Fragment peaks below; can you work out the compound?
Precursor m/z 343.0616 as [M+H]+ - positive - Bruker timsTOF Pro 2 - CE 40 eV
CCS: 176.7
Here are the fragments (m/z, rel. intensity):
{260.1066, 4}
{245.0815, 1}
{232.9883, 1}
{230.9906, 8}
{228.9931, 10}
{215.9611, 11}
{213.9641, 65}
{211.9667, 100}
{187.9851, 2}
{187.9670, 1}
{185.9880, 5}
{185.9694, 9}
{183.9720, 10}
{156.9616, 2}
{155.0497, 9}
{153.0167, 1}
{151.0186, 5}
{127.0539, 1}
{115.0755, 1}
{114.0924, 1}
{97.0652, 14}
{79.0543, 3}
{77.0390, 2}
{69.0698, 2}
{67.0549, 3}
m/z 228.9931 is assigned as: C9H7Cl2N2O+
Neutral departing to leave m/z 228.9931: C6H10O2
Molecular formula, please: C15H16Cl2N2O3
Unsaturation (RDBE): 8
Groups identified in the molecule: amide, alcohol, benzene ring, indole, aryl chloride
What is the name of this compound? 3,5-dichloro-N-[4-(hydroxymethyl)oxan-4-yl]-1H-indole-2-carboxamide
What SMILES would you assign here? O=C(NC1(CO)CCOCC1)c1[nH]c2ccc(Cl)cc2c1Cl
